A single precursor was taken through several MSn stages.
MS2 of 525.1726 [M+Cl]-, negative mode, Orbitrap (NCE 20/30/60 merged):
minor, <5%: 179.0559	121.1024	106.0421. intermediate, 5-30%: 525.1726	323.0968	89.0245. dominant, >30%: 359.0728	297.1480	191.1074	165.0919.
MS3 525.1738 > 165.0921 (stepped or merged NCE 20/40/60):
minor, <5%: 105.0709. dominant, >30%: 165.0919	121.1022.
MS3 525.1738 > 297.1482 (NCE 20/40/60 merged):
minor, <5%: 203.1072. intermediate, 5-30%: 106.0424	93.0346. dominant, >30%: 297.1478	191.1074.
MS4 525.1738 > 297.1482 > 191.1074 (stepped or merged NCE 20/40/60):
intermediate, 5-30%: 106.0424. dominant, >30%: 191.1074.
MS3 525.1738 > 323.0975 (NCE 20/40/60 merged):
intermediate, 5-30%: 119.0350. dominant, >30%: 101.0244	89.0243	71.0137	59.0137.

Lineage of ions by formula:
C22H34ClO12- -(C12H21ClO10)-> C10H13O2-
C22H34ClO12- -(C10H15ClO2)-> C12H19O10-
1. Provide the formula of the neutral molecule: C22H34O12
2. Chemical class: Carbohydrates and carbohydrate conjugates
3. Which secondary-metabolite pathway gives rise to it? Terpenoids > Monoterpenoids > Secoiridoid monoterpenoids
4. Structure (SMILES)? C1=CCC(C)(C)C(C(=O)OC2OC(COC3OC(CO)C(O)C(O)C3O)C(O)C(O)C2O)=C1C
5. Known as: jasminoside R
